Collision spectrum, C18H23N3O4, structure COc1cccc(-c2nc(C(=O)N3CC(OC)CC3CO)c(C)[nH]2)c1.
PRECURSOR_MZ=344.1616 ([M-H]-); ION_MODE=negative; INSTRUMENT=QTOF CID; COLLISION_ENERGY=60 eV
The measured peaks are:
DOMINANT (above 30% of base peak): 118.030	144.070 [C9H8N2-]	172.064 [C10H8N2O-]	173.072 [C10H9N2O-]	199.051 [C11H7N2O2-]
INTERMEDIATE (5-30%): 171.056 [C10H7N2O-]	266.093 [C15H12N3O2-]	268.109 [C15H14N3O2-]
Collision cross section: 188.2
